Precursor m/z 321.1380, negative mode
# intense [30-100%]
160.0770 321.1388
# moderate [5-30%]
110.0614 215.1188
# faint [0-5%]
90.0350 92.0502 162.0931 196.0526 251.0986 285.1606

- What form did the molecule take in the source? [M-H]-
- neutral_monoisotopic_mass: 322.1448
- Best-fit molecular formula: C17H23ClN2O2
- Major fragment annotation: 285.1606 C17H21N2O2-, 215.1188 C13H15N2O-, 162.0931 C10H12NO-, 160.0770 C10H10NO-, 110.0614 C6H8NO-, 92.0502 C6H6N-
- Structural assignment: C1CCC(NC(=O)c2cc(NC(=O)CCC)ccc2Cl)CC1
- Which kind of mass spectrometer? Bruker timsTOF Pro 2
- Energy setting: 40 eV
- Collision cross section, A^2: 185.8
